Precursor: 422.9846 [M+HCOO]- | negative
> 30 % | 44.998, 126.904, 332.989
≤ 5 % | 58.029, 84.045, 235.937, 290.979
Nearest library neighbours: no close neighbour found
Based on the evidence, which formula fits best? C12H12FIN2O3
Identify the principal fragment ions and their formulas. 332.989 C11H11FIN2O-; 126.904 I-; 44.998 CHO2-
Please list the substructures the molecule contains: amide; carbamate; benzene ring; aryl fluoride
Resolved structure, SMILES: CC(=O)NCC1CN(c2ccc(I)c(F)c2)C(=O)O1
Which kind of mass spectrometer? Orbitrap ID-X, MSn scans merged into one pseudo-MS2
Which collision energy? merged NCE 15/20/40/60
